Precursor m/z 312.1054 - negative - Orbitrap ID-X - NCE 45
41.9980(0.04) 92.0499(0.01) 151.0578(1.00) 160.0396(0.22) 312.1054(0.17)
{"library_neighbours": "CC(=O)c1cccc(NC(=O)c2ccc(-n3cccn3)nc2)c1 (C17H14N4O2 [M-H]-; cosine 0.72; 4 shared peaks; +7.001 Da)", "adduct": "[M-H]-", "candidate_formulas": "C10H23N3O4S2 (-1.0 ppm), C18H19NO2S (-3.1 ppm), C12H24ClNO4S (+3.9 ppm); 23 CHNOPSFCl formulas within 5 ppm", "formula": "C18H19NO2S", "groups": "amide; ketone; benzene ring; thiophene", "smiles": "CC(=O)c1cccc(NC(=O)c2csc3c2CCC(C)C3)c1"}
